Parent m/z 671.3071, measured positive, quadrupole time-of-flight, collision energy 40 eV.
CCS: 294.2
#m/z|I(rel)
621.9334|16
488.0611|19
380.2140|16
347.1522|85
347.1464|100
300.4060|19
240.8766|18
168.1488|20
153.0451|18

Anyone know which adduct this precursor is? [2M+Na]+. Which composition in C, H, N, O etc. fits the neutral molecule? C18H20N4O2. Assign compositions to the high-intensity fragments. 153.0451 C10H5N2+. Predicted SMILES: C1C(C(=O)N2CC(C)C(=O)Nc3ccccc32)C1c1cnn(C)c1.
